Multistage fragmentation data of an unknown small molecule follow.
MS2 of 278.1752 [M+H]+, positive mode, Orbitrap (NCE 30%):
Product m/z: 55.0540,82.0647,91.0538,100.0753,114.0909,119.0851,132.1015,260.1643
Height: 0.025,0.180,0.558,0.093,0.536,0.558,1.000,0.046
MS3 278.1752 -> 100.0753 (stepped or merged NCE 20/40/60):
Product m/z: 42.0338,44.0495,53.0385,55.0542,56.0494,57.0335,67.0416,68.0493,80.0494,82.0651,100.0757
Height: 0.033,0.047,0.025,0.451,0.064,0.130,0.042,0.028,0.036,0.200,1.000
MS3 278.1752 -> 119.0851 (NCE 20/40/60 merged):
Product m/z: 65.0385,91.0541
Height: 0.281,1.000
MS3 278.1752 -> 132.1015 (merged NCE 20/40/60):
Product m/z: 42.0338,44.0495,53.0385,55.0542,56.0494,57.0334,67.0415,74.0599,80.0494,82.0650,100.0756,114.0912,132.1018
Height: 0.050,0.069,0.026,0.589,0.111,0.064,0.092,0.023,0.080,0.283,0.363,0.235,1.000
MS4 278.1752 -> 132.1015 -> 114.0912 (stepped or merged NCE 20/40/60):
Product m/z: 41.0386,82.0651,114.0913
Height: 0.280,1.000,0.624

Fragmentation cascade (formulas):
C16H24NO3+ -(C11H14O2)-> C5H10NO+
C16H24NO3+ -(C7H13NO3)-> C9H11+
C16H24NO3+ -(C10H10O)-> C6H14NO2+ -(H2O)-> C6H12NO+
FORMULA: C16H23NO3
SMILES: CCC(C(=O)N1CC(OC)CC1CO)c1ccccc1
